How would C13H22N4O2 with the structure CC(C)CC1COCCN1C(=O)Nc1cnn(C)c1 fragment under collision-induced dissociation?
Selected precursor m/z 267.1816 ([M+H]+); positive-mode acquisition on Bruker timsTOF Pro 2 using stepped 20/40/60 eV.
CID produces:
Dominant, above 30% of base peak: 124.051
Intermediate, 5-30%: 267.182 / 144.139 / 81.045
Minor, below 5%: 69.045 / 82.053 / 97.040 / 96.056
